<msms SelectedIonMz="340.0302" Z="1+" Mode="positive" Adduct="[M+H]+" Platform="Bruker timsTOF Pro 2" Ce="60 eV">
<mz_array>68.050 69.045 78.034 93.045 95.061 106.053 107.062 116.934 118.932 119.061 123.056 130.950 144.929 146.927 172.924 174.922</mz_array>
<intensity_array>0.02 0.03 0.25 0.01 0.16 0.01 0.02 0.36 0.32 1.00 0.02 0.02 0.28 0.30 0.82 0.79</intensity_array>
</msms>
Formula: C13H14BrN3O3
Smiles: Brc1cc(C(=O)N2CC(OC)CC2c2ncc[nH]2)co1
